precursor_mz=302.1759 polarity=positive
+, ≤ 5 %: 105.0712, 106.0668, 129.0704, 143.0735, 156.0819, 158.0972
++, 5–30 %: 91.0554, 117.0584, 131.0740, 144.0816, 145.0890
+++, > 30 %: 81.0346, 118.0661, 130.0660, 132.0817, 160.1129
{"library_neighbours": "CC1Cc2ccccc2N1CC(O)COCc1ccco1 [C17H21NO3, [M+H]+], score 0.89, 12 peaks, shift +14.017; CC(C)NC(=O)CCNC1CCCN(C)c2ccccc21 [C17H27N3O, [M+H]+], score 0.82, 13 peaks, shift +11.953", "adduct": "[M+H]+", "formula": "C18H23NO3", "smiles": "c1cccc2c1CCCCN2CC(O)COCc1ccco1", "instrument": "Bruker timsTOF Pro 2", "collision_energy": "60 eV", "ccs": "169.1"}
